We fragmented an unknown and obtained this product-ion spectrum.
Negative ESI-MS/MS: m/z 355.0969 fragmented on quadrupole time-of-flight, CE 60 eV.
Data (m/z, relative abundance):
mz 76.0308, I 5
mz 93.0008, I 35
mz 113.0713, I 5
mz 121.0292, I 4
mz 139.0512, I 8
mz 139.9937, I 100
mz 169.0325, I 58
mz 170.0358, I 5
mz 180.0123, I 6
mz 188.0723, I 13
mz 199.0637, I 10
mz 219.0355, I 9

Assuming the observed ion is [M+HCOO]-, M is 355.0969 - 44.9982 = 310.0987 Da.
57 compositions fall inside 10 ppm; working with C14H18N2O4S (-0.1 ppm; RDBE 7).
Key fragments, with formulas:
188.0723 C11H10NO2-, loss of C4H9NO4S
180.0123 C8H6NO2S-, loss of C7H13NO4
169.0325 C8H9O2S-, loss of C7H10N2O4
139.9937 C6H4O2S-, loss of C9H15N2O4
139.0512 C6H7N2O2-, loss of C9H12O4S
113.0713 C5H9N2O-, loss of C10H10O5S
93.0008 C2H5O2S-, loss of C13H14N2O4
Everything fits (2S)-1-[4-(ethanesulfonyl)benzoyl]pyrrolidine-2-carboxamide, C14H18N2O4S, SMILES CCS(=O)(=O)c1ccc(C(=O)N2CCCC2C(N)=O)cc1.
